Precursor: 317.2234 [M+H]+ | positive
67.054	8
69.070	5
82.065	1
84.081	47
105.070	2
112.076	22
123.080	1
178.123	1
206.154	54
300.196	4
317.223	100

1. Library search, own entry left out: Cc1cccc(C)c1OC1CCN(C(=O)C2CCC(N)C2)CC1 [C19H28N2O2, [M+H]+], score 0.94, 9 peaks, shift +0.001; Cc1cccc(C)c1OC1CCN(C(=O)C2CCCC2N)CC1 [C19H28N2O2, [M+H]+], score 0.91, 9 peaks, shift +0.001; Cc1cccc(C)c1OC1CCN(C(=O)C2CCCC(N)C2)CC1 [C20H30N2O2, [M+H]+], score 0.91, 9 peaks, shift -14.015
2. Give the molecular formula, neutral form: C19H28N2O2
3. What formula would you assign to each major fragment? 300.196 C19H26NO2+, 206.154 C13H20NO+, 112.076 C6H10NO+, 84.081 C5H10N+, 69.070 C5H9+, 67.054 C5H7+
4. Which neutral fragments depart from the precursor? H3N (ammonia) to 300.196
5. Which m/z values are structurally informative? 84.081 = tetrahydropyridinium (piperidine type)
6. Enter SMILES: Cc1ccc(OC2CCN(C(=O)C3CCC(N)C3)CC2)cc1C
7. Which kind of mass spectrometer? Bruker timsTOF Pro 2
8. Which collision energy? stepped 20/40/60 eV
9. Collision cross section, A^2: 189.7
